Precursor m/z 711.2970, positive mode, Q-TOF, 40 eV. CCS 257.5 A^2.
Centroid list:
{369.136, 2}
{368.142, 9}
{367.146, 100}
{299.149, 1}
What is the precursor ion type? [2M+Na]+
Neutral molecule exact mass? 344.1536
Formula: C19H21FN2O3
Unsaturation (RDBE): 10
